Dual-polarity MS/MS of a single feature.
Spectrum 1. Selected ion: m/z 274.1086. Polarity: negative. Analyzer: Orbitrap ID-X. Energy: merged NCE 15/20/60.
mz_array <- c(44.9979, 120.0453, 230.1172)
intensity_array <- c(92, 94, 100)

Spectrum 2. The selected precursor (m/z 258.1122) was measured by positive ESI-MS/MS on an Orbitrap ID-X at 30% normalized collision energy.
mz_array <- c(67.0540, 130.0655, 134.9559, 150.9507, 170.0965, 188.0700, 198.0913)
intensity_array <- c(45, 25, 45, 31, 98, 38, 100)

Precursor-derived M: 275.1159 from 274.1086 as [M-H]-, 275.1155 from 258.1122 as [M+H-H2O]+.
formula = C15H17NO4
fragments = from the [M+H-H2O]+ precursor, 198.0913 C13H12NO+, 188.0700 C11H10NO2+, 170.0965 C12H12N+, 130.0655 C9H8N+, 67.0540 C5H7+
class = Organic acids and derivatives > Carboxylic acids and derivatives > Amino acids, peptides, and analogues
smiles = O=Cc1ccc(NC(C=CC=CCO)CC(=O)O)cc1
